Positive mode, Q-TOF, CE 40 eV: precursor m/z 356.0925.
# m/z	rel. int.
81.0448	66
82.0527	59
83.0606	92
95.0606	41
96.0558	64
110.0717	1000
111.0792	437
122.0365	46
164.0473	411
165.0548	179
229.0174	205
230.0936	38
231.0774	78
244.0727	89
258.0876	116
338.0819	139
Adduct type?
[M+H]+
What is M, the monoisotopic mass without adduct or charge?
355.0838
Give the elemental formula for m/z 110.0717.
C5H8N3+
Best-fit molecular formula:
C14H17N3O6S
double_bond_equivalents:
8
What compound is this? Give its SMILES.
COc1cc(S(=O)(=O)N(C)c2ccn(C)n2)cc(C(=O)O)c1OC
